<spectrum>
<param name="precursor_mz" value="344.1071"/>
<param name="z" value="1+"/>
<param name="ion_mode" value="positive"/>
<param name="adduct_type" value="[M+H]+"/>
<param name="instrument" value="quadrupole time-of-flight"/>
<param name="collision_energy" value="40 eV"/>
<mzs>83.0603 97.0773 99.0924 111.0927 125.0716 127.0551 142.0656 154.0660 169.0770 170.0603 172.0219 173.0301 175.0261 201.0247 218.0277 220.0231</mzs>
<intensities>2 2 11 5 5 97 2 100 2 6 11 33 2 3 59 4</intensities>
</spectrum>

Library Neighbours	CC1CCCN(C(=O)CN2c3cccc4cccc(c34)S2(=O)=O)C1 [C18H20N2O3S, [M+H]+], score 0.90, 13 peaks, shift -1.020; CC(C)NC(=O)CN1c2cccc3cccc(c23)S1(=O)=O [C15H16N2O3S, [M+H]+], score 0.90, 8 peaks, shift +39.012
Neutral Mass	343.0991
Formula	C17H17N3O3S
Fragments	218.0277 C11H8NO2S+; 154.0660 C11H8N+; 127.0551 C10H7+
Smiles	CCCCc1noc(CN2c3cccc4cccc(c34)S2(=O)=O)n1
